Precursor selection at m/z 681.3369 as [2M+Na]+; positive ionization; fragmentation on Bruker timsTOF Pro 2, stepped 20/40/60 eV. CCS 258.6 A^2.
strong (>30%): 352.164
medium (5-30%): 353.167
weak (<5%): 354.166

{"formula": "C18H23N3O3", "precursor_ion": "C36H46N6NaO6+", "fragments": "352.164 C18H23N3NaO3+"}
